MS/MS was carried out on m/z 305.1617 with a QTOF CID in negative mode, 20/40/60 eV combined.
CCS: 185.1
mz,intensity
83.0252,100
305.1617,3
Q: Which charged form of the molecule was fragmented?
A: [M-H]-
Q: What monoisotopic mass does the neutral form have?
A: 306.1692
Q: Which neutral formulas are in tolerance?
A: C15H22N4O3 (-0.7 ppm), C13H21F3N4O (+7.3 ppm), C11H18N10O (+8.1 ppm); 17 CHNOPSFCl formulas within 10 ppm
Q: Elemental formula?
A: C15H22N4O3
Q: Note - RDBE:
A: 7
Q: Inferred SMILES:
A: Cc1nc(CNC(=O)C2CN(C(=O)C3CCCCC3)C2)no1
